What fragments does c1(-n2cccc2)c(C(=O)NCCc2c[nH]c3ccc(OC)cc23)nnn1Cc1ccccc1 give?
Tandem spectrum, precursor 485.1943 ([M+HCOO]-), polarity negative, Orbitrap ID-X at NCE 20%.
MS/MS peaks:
439.189 67
411.182 48
344.140 9
333.135 4
299.119 4
273.103 5
238.098 21
215.082 5
199.086 7
171.056 32
160.051 7
116.050 4
66.034 4
44.998 100
41.998 4
